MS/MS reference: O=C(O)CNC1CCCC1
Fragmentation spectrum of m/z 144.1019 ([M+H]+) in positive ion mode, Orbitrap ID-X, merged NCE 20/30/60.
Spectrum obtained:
41.038 [30] C3H5+
69.070 [77] C5H9+
76.039 [100] C2H6NO2+
98.096 [3] C6H12N+
144.102 [31] C7H14NO2+
